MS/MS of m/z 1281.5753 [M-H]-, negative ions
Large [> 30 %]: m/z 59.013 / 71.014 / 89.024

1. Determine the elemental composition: C59H94O30
2. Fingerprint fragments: 59.013 = acetate or sugar cross-ring ion
3. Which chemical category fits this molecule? Lipids and lipid-like molecules > Prenol lipids > Terpene glycosides
4. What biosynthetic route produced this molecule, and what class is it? Terpenoids / Triterpenoids / Oleanane triterpenoids
5. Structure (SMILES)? CC1(C)CCC2(C(=O)OC3OC(COC4OC(COC5OC(CO)C(O)C(O)C5O)C(O)C(O)C4O)C(O)C(OC4OC(CO)C(O)C(O)C4O)C3O)C(O)CC3(C)C(=CCC4C5(C)CCC(OC6OCC(O)C(O)C6O)C(C)(C(=O)O)C5CCC43C)C2C1
6. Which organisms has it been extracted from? Saponaria officinalis
7. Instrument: Orbitrap ID-X
8. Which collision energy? NCE 60
